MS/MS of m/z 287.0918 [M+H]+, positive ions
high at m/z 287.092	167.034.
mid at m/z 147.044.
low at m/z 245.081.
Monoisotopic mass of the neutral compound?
286.0841
Formula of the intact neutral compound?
C16H14O5
Are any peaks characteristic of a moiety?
147.044 = coumaroyl acylium
Structural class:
Linear 1,3-diarylpropanoids
Connectivity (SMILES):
COc1cc(O)cc(O)c1C(=O)C=Cc1ccc(O)cc1
Name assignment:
Helichrysetin
Family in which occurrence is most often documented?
Zingiberaceae
Instrument:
Orbitrap ID-X
Which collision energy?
NCE 20
